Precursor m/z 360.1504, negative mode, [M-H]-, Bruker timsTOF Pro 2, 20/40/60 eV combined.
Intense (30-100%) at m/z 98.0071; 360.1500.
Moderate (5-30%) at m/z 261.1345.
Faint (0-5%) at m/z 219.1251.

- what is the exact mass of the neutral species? 361.1572
- Candidate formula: C17H23N5O2S
- Can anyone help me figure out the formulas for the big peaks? 261.1345 C13H17N4O2-; 98.0071 C4H4NS-
- From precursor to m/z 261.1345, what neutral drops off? C4H5NS
- Proposed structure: COCc1nc(C)cc(N2CCC(NC(C)=O)(c3nc(C)cs3)C2)n1
- Name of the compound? N-{1-[2-(methoxymethyl)-6-methylpyrimidin-4-yl]-3-(4-methyl-1,3-thiazol-2-yl)pyrrolidin-3-yl}acetamide
